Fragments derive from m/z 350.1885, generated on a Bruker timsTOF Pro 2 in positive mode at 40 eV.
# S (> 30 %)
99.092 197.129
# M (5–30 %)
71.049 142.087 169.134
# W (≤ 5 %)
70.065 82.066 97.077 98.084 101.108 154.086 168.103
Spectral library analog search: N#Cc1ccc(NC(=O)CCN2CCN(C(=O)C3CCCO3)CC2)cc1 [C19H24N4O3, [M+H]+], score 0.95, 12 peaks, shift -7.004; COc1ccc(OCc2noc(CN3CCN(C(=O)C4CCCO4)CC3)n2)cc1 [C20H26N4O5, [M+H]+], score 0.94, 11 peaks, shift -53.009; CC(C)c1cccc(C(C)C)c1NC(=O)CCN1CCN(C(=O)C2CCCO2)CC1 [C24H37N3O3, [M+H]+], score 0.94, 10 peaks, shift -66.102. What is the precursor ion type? [M+H]+. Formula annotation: C18H24FN3O3. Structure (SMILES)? O=C(CCN1CCN(C(=O)C2CCCO2)CC1)Nc1cccc(F)c1.
